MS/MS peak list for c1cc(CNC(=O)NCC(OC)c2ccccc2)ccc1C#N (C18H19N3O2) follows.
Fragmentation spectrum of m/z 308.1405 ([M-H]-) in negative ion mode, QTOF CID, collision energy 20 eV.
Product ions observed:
low: 102.0339 [C7H4N-], 102.0409, 104.0507 [C7H6N-], 116.0486 [C8H6N-], 131.0628 [C8H7N2-], 276.1103 | mid: 129.0465 [C8H5N2-], 308.1375 [C18H18N3O2-] | high: 118.0659 [C8H8N-], 157.0402 [C9H5N2O-], 174.0668 [C9H8N3O-], 233.1089 [C16H13N2-]
Collision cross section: 179.7
